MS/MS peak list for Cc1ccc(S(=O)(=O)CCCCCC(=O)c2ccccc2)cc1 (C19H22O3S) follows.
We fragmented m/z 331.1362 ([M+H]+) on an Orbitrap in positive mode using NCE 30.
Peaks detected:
strong (>30%): 157.1010 157.0317 129.0697 105.0333
medium (5-30%): 331.1364 225.0946 175.1118 173.0961 145.1011 139.0211 115.0541 91.0541
weak (<5%): 313.1256 155.0855 117.0698 79.0540 69.0698
